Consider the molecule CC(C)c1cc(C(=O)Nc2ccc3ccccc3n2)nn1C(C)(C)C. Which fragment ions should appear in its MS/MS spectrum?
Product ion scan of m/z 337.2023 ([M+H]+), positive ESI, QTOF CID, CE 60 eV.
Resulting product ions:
(94.0532, 6)
(101.0391, 3)
(122.0479, 16)
(128.0500, 49)
(137.0713, 100)
(145.0768, 43)
